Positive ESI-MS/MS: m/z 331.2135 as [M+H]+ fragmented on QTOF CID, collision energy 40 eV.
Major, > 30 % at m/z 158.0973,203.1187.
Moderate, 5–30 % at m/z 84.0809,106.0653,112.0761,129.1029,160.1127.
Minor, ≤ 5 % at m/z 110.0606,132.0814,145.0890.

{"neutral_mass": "330.2056", "precursor_ion": "C18H27N4O2+", "fragments": "203.1187 C12H15N2O+, 158.0973 C11H12N+, 112.0761 C6H10NO+", "diagnostic_ions": "84.0809 = tetrahydropyridinium (piperidine type)", "formula": "C18H26N4O2", "rdbe": "8", "groups": "amide, aniline nitrogen, urea, benzene ring, piperidine, pyrrolidine", "smiles": "NC(=O)C1CCN(C(=O)NCC2CCN(c3ccccc3)C2)CC1"}
